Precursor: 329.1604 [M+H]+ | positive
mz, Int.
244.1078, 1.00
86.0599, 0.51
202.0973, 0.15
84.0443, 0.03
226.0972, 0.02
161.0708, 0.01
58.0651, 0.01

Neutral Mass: 328.1535
Candidate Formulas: C15H22F2N4S (-0.6 ppm), C9H24N6O5S (+0.7 ppm), C17H20N4O3 (-1.3 ppm), C9H22ClFN8O2 (-2.1 ppm), C14H29FO3S2 (-3.3 ppm); 24 CHNOPSFCl formulas within 5 ppm
Formula: C17H20N4O3
Precursor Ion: C17H21N4O3+
Fragments: 244.1078 C13H14N3O2+; 202.0973 C11H12N3O+; 86.0599 C4H8NO+; 84.0443 C4H6NO+
Smiles: Cc1cc(=O)nc(-c2ccc(NC(=O)CC3COCCN3)cc2)[nH]1
Name: N-[4-(4-methyl-6-oxo-1,6-dihydropyrimidin-2-yl)phenyl]-2-(morpholin-3-yl)acetamide
Instrument: Orbitrap ID-X
Collision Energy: NCE 30
